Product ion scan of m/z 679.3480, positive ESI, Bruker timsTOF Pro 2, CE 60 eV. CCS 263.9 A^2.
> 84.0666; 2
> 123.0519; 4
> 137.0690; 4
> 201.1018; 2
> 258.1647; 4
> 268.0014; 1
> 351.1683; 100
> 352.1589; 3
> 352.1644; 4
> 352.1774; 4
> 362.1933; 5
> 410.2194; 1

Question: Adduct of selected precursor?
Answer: [2M+Na]+
Question: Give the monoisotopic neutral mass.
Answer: 328.1787
Question: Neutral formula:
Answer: C19H24N2O3
Question: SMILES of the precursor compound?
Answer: CCN(CC1CCOC1)C(=O)c1cc2ccc(OC)cc2nc1C
